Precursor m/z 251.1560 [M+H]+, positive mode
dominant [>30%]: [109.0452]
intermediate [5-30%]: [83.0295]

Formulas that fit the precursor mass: C14H19FN2O (+2.3 ppm), C13H24ClFO (-5.0 ppm), C14H22N2S (-6.6 ppm), C7H16F2N8 (+8.5 ppm), C9H22N4O2S (+9.5 ppm); 9 CHNOPSFCl formulas within 10 ppm. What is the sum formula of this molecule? C14H19FN2O. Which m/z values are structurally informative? 109.0452 = fluorobenzyl. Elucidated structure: NC(=O)C1(NCc2ccc(F)cc2)CCCCC1. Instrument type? Bruker timsTOF Pro 2. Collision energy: 40 eV. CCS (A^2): 157.7.
